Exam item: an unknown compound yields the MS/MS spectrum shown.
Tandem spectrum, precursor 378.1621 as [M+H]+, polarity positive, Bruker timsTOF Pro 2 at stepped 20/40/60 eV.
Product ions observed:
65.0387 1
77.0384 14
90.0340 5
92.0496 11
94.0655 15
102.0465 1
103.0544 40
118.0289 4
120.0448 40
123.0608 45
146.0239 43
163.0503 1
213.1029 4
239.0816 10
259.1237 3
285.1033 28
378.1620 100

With [M+H]+ as the ion type, we get M = 378.1621 - 1.0073 = 377.1548.
10 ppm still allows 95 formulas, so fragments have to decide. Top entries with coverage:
C15H20FN9S +0.5 ppm, 100%
C22H20FN3O2 +2.3 ppm, 100%
C14H19N9O4 -3.1 ppm, 100%
C12H18F3N9O2 +3.4 ppm, 100%
C22H20FN3O2 and C14H19N9O4 tie on the fragments. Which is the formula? C22H20FN3O2 (+2.3 ppm, RDBE 14).
Fragments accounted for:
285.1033 C16H14FN2O2+, loss of C6H7N
239.0816 C14H11N2O2+, loss of C8H10FN
146.0239 C8H4NO2+, loss of C14H17FN2
123.0608 C8H8F+, loss of C14H13N3O2
120.0448 C7H6NO+, loss of C15H15FN2O
103.0544 C8H7+, loss of C14H14FN3O2
94.0655 C6H8N+, loss of C16H13FN2O2
92.0496 C6H6N+, loss of C16H15FN2O2
77.0384 C6H5+, loss of C16H16FN3O2; phenyl
Portions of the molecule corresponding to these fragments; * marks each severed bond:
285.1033 *C(=O)Nc1ccc(C(=O)NCCc2ccccc2F)cc1
239.0816 *C(=O)c1ccc(NC(=O)Nc2ccccc2)cc1
146.0239 *C(=O)Nc1ccc(C(*)=O)cc1
123.0608 *CCc1ccccc1F
Annotated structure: N-[2-(2-fluorophenyl)ethyl]-4-[(phenylcarbamoyl)amino]benzamide (C22H20FN3O2), O=C(Nc1ccccc1)Nc1ccc(C(=O)NCCc2ccccc2F)cc1
